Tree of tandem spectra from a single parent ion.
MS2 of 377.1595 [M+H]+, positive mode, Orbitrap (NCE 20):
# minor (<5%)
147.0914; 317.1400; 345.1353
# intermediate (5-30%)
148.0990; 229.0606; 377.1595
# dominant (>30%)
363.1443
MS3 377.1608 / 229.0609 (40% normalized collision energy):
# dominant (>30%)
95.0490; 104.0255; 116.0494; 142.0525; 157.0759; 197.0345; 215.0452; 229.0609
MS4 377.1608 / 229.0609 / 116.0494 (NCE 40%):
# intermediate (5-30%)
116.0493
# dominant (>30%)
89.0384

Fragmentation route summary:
C21H21N4O3+, minus C9H12N2 gives C12H9N2O3+, minus C4H3NO3 gives C8H6N+
{"formula": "C21H20N4O3", "smiles": "COC(=O)c1cc(C(=O)N2CCN(C)c3ccccc32)n(-c2ccccc2)n1"}
